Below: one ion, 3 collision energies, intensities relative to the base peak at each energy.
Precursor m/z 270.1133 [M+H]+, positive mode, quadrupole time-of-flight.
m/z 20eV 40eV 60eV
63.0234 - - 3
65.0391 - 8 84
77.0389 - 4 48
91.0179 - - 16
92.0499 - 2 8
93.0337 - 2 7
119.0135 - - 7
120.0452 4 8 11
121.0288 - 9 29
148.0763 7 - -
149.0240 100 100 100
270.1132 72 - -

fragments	149.0240 C8H5O3+; 121.0288 C7H5O2+; 120.0452 C7H6NO+; 91.0179 C6H3O+; 77.0389 C6H5+; 65.0391 C5H5+
formula	C16H15NO3
smiles	CCN(C(=O)c1cccc2c1OCO2)c1ccccc1
